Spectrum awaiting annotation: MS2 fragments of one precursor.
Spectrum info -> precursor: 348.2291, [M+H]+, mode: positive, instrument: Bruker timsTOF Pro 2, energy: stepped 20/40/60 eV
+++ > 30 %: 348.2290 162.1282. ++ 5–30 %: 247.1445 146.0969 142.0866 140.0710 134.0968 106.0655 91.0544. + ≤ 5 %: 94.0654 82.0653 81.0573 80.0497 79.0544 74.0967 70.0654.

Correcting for [M+H]+, the parent compound comes out at 348.2291 - 1.0073 = 347.2218 Da.
My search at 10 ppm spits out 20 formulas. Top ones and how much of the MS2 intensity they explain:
C19H29N3O3 +2.7 ppm, 100%
C17H26FN7 -4.5 ppm, 79%
C13H30N7O2P +5.7 ppm, 92%
C12H26FN9O2 +7.1 ppm, 95%
On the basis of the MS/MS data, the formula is C19H29N3O3 (+2.7 ppm; 7 rings and double bonds).
Fragment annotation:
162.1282 C11H16N+, loss of C8H14N2O3
142.0866 C7H12NO2+, loss of C12H18N2O
140.0710 C7H10NO2+, loss of C12H20N2O
134.0968 C9H12N+, loss of C10H18N2O3
91.0544 C7H7+, loss of C12H23N3O3; benzyl/tropylium
Fragment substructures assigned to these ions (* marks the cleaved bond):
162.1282 *C(c1ccccc1)N(CC)CC
142.0866 *C1CCN(C(=O)OC)CC1
140.0710 *C1CCN(C(=O)OC)CC1
91.0544 *C(*)c1ccccc1
The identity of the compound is CCN(CC)C(C(=O)NC1CCN(C(=O)OC)CC1)c1ccccc1, formula C19H29N3O3.
Isomers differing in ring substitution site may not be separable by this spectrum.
